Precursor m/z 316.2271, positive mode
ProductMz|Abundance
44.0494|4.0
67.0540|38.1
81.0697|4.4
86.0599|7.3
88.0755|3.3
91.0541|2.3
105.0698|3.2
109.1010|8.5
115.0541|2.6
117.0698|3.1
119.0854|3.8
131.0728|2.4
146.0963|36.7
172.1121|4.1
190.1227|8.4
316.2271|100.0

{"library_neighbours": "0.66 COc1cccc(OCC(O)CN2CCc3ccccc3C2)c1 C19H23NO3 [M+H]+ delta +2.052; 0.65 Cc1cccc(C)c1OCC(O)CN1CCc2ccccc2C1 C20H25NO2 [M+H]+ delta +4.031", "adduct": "[M+H]+", "formula": "C20H29NO2", "class": "Organoheterocyclic compounds / Tetrahydroisoquinolines", "smiles": "C12CCC(C1)C(COCC(O)CN1CCc3ccccc3C1)C2", "instrument": "Orbitrap ID-X, MSn scans merged into one pseudo-MS2", "collision_energy": "merged NCE 20/40/45/60"}
